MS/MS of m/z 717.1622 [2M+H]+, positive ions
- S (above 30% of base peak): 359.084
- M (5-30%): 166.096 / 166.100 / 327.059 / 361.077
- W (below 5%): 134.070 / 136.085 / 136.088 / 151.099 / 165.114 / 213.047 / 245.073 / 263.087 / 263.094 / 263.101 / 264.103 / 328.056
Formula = C13H18N4O4S2
Smiles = c12nc(COC)nn1CCCC2NS(=O)(=O)c1sccc1OC
Instrument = Bruker timsTOF Pro 2
Collision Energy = 20/40/60 eV combined
